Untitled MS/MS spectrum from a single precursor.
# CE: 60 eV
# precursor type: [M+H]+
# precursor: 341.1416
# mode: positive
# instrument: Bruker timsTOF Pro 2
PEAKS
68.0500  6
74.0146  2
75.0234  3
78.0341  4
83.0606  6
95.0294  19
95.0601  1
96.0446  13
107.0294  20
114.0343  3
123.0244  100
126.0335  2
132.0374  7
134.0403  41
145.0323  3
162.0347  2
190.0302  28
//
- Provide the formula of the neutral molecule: C18H17FN4O2
- Canonical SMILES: Cc1cnn(C2CCN(C(=O)c3cc(-c4ccccc4F)on3)C2)c1
